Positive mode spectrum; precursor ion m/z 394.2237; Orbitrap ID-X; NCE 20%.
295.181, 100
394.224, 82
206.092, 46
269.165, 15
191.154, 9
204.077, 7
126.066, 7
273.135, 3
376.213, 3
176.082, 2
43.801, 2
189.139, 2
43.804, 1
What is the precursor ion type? [M+H]+
Formulas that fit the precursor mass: C22H27N5O2 (-0.1 ppm), C14H29ClFN9O (-0.9 ppm), C19H31ClF3N3 (+1.4 ppm), C14H31N7O4S (+1.5 ppm), C21H31NO6 (+3.3 ppm); 24 CHNOPSFCl formulas within 5 ppm
Chemical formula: C22H27N5O2
Which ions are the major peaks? 206.092 C10H12N3O2+; 204.077 C10H10N3O2+; 191.154 C12H19N2+
Top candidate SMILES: Cc1nc2cc(=O)[nH]n2c(C)c1CC(=O)N1CCN(CCc2ccccc2)CC1
